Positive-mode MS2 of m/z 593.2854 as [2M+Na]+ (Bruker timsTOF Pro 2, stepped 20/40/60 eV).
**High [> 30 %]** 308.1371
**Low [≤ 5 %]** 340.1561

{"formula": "C16H19N3O2"}
